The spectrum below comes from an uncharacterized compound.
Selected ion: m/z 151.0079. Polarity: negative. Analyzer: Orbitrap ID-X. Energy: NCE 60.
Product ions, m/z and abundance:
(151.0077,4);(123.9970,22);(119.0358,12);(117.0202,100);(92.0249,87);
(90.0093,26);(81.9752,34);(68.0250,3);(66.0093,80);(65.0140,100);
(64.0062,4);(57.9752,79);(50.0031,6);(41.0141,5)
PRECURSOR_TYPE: [M-H]-
Exact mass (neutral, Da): 152.0157
The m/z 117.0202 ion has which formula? C5HN4-
Which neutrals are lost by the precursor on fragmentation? H2S (hydrogen sulfide) to 117.0202
What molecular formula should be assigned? C5H4N4S
double_bond_equivalents: 6
Annotated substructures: thiol, imidazole, pyrimidine
SMILES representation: Sc1ncnc2nc[nH]c12
Compound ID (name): mercaptopurine
